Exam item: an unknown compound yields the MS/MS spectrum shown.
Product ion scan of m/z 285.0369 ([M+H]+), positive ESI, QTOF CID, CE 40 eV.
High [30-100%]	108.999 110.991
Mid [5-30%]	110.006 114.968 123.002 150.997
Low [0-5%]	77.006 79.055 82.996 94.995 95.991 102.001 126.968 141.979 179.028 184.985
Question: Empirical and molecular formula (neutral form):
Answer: C11H12N2O3S2
Question: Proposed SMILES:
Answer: CCOC(=O)C(C)Sc1nnc(-c2cccs2)o1
